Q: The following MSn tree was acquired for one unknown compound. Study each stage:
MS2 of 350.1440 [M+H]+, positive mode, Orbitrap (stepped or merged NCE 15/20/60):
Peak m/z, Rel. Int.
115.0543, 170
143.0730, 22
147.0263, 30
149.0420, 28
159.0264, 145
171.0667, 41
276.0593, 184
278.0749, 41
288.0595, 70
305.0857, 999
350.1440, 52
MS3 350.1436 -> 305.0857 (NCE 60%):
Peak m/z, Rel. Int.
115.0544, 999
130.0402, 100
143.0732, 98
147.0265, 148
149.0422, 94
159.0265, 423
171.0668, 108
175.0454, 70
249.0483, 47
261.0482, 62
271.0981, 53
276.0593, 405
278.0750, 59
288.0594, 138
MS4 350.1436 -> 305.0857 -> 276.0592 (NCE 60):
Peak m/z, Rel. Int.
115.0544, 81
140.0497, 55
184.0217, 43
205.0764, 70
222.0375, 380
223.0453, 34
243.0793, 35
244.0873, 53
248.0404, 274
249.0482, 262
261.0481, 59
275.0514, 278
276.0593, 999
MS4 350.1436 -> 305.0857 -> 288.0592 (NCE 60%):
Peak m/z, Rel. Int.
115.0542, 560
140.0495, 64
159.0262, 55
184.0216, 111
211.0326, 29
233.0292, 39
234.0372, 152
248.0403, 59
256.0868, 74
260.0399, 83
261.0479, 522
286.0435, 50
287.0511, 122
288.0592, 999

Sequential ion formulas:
C19H20N5S+ -(C2H7N)-> C17H13N4S+ -(CH3N)-> C16H10N3S+
C19H20N5S+ -(C2H7N)-> C17H13N4S+ -(H3N)-> C17H10N3S+
- Top-ranked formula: C19H19N5S
- What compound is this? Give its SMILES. CN(C)C(CNc1ncnc2cnccc12)c1csc2ccccc12
